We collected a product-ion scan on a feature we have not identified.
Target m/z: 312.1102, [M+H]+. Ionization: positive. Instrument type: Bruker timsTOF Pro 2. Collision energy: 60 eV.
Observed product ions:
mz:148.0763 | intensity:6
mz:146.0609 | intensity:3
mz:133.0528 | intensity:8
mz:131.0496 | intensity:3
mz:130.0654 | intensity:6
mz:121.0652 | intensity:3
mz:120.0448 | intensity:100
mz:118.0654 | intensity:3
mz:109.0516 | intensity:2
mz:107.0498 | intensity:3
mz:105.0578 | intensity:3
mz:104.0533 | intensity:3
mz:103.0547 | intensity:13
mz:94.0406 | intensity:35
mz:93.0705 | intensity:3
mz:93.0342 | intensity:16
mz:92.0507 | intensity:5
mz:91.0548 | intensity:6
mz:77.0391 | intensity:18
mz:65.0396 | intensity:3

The [M+H]+ assignment implies a neutral mass of 312.1102 - 1.0073 = 311.1029 Da.
Formula: C15H13N5O3, +3.5 ppm, RDBE 12 (one of 40 candidates at 10 ppm).
Explained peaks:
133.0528 C6H5N4+, loss of C9H9NO3
120.0448 C7H6NO+, loss of C8H8N4O2
103.0547 C8H7+, loss of C7H7N5O3
93.0342 C6H5O+, loss of C9H9N5O2
77.0391 C6H5+, loss of C9H9N5O3; phenyl
Which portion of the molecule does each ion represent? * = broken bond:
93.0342 *Oc1ccccc1*
77.0391 *c1ccccc1*
Structure: CC1Oc2ccccc2N(Cc2nc(-c3ncc[nH]3)no2)C1=O (C15H13N5O3).
